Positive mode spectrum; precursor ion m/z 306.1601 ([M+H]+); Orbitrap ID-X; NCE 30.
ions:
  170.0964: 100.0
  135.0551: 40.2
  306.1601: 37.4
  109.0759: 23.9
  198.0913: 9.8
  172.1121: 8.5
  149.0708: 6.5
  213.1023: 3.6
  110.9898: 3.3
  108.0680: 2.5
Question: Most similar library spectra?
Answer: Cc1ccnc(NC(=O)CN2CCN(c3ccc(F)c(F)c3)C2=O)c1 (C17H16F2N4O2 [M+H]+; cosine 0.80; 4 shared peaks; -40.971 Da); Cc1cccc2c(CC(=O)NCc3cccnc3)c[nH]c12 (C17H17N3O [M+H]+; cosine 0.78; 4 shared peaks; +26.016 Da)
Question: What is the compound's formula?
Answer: C19H19N3O
Question: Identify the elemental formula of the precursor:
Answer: C19H20N3O+
Question: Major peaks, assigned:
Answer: 198.0913 C13H12NO+; 172.1121 C12H14N+; 170.0964 C12H12N+; 135.0551 C7H7N2O+; 109.0759 C6H9N2+
Question: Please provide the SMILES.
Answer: Cc1ccc(-n2cccc2CC(=O)NCc2ccncc2)cc1
Question: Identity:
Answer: 2-[1-(4-METHYLPHENYL)-1H-PYRROL-2-YL]-N-[(PYRIDIN-4-YL)METHYL]ACETAMIDE
